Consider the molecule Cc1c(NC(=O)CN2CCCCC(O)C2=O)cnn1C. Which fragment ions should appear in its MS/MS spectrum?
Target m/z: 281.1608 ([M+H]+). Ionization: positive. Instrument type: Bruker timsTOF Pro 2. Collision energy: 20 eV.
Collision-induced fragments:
high (30-100%) at m/z 170.0821 [C8H12NO3+], 142.0870 [C7H12NO2+].
mid (5-30%) at m/z 114.0922 [C6H12NO+].
low (0-5%) at m/z 281.1615 [C13H21N4O3+].
